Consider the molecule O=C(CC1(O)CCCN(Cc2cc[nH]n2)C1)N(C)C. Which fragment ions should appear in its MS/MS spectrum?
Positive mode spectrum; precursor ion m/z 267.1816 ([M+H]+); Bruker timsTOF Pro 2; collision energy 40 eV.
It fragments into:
72.0449:8[C3H6NO+] 80.0501:3[C5H6N+] 81.0452:74[C4H5N2+] 95.0734:5[C6H9N+] 96.0812:100[C6H10N+] 110.0718:5[C5H8N3+] 123.0684:9 124.0759:9[C7H10NO+] 152.1075:14[C9H14NO+] 162.1031:7[C9H12N3+] 169.1342:6[C9H17N2O+] 176.1185:66[C10H14N3+]
